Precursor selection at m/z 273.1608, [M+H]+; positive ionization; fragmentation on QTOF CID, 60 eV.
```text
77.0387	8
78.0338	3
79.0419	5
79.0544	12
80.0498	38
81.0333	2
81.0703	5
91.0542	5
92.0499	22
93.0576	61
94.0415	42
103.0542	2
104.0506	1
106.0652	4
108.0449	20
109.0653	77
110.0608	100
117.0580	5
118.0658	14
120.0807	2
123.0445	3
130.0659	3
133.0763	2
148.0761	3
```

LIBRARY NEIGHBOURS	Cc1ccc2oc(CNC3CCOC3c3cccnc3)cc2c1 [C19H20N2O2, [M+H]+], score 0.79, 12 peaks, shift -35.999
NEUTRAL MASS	272.1525
FORMULA	C16H20N2O2
FRAGMENTS	110.0608 C6H8NO+; 109.0653 C7H9O+; 93.0576 C6H7N+
NAME	(2R,3S)-N-[(5-ethylfuran-2-yl)methyl]-2-(pyridin-3-yl)oxolan-3-amine
SMILES	C1(c2cccnc2)OCCC1NCc1ccc(CC)o1
